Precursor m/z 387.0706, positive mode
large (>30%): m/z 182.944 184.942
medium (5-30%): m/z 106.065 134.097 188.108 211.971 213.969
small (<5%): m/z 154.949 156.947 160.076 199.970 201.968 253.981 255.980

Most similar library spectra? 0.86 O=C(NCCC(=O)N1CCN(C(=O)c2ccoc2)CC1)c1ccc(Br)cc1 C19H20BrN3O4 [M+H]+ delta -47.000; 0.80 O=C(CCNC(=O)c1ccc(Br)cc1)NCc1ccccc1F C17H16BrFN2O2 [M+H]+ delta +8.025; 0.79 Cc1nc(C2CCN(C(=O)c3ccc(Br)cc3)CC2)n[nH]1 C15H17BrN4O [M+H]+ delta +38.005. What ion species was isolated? [M+H]+. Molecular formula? C19H19BrN2O2. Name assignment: 4-bromo-N-[3-oxo-3-(1,2,3,4-tetrahydroquinolin-1-yl)propyl]benzamide. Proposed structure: O=C(NCCC(=O)N1CCCc2ccccc21)c1ccc(Br)cc1. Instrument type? Bruker timsTOF Pro 2. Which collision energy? 40 eV. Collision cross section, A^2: 188.8.
